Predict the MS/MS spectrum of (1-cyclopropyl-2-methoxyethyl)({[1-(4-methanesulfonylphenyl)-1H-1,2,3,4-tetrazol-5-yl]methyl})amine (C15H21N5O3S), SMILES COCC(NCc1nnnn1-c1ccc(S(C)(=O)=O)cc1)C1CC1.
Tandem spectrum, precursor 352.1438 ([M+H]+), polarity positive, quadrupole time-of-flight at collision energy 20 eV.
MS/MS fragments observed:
m/z|intensidad
128.1076|100
99.0808|47
254.0713|33
96.0812|29
352.1444|14
67.0546|8
323.1178|7
209.0379|7
225.0449|5
200.1192|4
263.0871|2
Collision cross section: 191.9
